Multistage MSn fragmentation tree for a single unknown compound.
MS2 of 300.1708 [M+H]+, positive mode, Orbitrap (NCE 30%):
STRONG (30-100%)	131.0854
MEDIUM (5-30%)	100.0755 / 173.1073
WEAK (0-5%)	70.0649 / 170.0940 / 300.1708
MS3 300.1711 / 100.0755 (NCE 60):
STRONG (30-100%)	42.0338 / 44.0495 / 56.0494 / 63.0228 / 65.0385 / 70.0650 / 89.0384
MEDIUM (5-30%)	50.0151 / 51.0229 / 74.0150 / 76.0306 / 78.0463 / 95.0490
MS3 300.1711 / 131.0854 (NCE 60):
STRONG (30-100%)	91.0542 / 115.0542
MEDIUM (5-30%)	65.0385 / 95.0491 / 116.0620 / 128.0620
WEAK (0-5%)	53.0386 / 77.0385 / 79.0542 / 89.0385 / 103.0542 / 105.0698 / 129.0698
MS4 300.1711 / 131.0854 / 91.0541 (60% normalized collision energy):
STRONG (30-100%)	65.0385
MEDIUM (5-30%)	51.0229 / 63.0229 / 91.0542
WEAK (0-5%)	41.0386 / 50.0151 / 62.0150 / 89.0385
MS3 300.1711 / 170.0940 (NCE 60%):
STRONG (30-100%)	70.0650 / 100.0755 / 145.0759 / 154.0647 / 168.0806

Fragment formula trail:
C17H22N3O2+, minus C12H12N2O gives C5H10NO+
C17H22N3O2+, minus C7H11N3O2 gives C10H11+, minus C3H4 gives C7H7+
Formula: C17H21N3O2
Smiles: CN1CCOC(c2nc(Cc3ccc4c(c3)CCC4)no2)C1
